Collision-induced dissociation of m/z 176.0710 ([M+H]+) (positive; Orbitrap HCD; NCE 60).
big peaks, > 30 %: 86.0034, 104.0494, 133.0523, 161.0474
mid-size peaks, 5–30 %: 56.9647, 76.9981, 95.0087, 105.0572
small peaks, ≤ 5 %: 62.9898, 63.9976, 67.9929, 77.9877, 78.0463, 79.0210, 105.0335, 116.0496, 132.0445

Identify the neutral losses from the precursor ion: CH3 (a methyl radical) to 161.0474
Molecular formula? C10H9NO2
What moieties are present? methoxy; benzene ring; pyridine
SMILES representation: COc1c[nH]c(=O)c2ccccc12
State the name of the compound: 4-methoxy-2h-isoquinolin-1-one
